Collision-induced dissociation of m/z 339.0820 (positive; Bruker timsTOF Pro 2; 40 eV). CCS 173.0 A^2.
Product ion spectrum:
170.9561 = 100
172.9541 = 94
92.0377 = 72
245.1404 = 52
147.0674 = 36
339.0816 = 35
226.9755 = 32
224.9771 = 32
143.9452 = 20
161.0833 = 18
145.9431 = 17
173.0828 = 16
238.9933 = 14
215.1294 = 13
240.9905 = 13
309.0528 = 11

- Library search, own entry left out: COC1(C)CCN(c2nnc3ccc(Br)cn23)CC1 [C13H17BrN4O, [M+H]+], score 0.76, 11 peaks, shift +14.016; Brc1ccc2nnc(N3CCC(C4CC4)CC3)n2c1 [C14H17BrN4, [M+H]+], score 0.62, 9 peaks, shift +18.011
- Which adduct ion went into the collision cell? [M+H]+
- Exact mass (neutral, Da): 338.0742
- Molecular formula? C14H19BrN4O
- Product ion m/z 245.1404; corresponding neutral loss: CH3Br
- Annotated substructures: methoxy; pyridine; piperidine; aryl bromide
- Proposed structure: COCC1(C)CCN(c2nnc3ccc(Br)cn23)CC1
